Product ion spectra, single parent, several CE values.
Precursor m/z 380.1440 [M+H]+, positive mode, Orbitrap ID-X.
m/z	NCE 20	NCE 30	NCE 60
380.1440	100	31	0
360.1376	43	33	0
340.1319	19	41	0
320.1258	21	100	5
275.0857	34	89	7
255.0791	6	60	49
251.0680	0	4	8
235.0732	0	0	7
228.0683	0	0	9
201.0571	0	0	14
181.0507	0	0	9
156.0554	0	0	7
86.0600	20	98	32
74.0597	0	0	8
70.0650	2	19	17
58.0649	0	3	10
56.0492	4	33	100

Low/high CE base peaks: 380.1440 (C16H17F3N7O+) / 56.0492 (C3H6N+).
Q: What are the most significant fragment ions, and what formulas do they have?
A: 360.1376 C16H16F2N7O+; 340.1319 C16H15FN7O+; 320.1258 C16H14N7O+; 255.0791 C12H8FN6+; 86.0600 C4H8NO+; 70.0650 C4H8N+; 56.0492 C3H6N+
Q: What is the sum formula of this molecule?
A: C16H16F3N7O
Q: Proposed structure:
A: C1COC(CNc2cc(Nc3cnc(C#N)cn3)ncc2C(F)(F)F)CN1
